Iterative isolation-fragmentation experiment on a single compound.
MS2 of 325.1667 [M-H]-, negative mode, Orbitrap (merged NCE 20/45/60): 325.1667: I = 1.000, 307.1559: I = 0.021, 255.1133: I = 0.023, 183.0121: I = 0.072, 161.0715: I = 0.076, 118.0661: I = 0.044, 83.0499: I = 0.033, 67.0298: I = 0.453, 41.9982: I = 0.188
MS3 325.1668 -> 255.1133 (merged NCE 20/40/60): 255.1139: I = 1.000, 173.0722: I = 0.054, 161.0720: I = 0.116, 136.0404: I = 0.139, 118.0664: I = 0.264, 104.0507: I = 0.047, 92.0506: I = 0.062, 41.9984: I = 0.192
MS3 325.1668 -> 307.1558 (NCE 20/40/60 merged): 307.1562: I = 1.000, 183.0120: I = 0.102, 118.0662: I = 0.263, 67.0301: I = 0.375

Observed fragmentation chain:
C18H21N4O2- -(H2O)-> C18H19N4O-
Question: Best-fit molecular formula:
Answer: C18H22N4O2
Question: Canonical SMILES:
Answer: C(C1CC(O)C(NC(=O)c2ccnc3c2CCC3)C1)n1cccn1
